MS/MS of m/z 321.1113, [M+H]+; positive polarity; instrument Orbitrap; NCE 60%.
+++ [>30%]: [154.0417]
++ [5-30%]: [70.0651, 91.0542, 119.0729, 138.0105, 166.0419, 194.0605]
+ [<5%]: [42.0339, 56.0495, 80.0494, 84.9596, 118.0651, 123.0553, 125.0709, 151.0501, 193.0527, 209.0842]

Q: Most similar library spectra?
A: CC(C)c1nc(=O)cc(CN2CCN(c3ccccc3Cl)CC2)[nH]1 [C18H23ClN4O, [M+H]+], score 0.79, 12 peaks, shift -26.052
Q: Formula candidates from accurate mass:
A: C15H17ClN4O2 (+0.1 ppm), C10H14F2N6O4 (-1.4 ppm), C11H18FN4O4P (-3.0 ppm); 35 CHNOPSFCl formulas within 5 ppm
Q: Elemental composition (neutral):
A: C15H17ClN4O2
Q: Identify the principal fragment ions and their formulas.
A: 209.0842 C11H14ClN2+; 193.0527 C10H10ClN2+; 166.0419 C9H9ClN+; 154.0417 C8H9ClN+; 151.0501 C7H7N2O2+; 138.0105 C7H5ClN+; 119.0729 C8H9N+; 70.0651 C4H8N+
Q: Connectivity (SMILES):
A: O=c1cc(CN2CCN(c3ccc(Cl)cc3)CC2)[nH]c(=O)[nH]1
Q: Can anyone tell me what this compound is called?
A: 6-{[4-(4-chlorophenyl)-1-piperazinyl]methyl}-2,4(1H,3H)-pyrimidinedione
